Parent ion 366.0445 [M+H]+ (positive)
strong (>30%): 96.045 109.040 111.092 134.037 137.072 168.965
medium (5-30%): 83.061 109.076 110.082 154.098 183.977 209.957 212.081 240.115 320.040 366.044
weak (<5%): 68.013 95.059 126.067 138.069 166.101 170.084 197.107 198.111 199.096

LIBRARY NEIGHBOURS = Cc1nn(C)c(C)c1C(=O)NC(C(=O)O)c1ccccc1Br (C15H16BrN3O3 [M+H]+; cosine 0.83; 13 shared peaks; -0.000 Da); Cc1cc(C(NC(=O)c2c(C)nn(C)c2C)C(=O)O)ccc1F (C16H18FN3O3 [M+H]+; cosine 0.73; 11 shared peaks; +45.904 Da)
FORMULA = C15H16BrN3O3
RDBE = 9
SMILES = C(C)n1cc(C(=O)NC(C(=O)O)c2ccccc2Br)c(C)n1
NAME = 2-(2-bromophenyl)-2-[(1-ethyl-3-methyl-1H-pyrazol-4-yl)formamido]acetic acid
INSTRUMENT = Bruker timsTOF Pro 2
COLLISION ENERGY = 40 eV
CCS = 181.2
